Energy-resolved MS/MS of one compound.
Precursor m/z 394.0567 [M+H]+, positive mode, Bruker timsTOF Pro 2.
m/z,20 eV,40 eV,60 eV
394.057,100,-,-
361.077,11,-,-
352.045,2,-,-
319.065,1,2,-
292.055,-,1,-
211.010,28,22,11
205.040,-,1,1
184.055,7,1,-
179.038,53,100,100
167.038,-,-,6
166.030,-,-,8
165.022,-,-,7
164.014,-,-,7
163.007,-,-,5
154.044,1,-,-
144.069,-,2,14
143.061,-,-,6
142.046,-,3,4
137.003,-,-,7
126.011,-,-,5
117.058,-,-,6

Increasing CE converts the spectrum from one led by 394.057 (C16H17ClN5OS2+) to one led by 179.038 (C9H8ClN2+).
Q: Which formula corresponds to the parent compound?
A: C16H16ClN5OS2
Q: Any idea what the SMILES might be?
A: CC(=O)N(c1nnc(SCc2nc3cc(Cl)ccc3n2C)s1)C1CC1
